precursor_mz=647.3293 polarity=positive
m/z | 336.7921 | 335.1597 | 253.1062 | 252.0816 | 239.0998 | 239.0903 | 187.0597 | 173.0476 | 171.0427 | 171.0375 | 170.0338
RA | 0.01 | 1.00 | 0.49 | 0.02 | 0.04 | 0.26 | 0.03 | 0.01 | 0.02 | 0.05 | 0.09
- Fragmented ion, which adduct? [2M+Na]+
- exact_mass_neutral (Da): 312.1699
- Elemental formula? C16H20N6O
- Main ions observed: 335.1597 C16H20N6NaO+, 253.1062 C12H14N4NaO+, 239.0903 C11H12N4NaO+, 170.0338 C9H4N3O+
- Predicted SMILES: Cn1nccc1C1CCCCN1Cc1cc(=O)n2nccc2[nH]1
- Name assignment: 5-{[2-(1-methyl-1H-pyrazol-5-yl)piperidin-1-yl]methyl}-4H,7H-pyrazolo[1,5-a]pyrimidin-7-one
- MS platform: Bruker timsTOF Pro 2
- Collision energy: 60 eV
- Collision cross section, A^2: 267.4
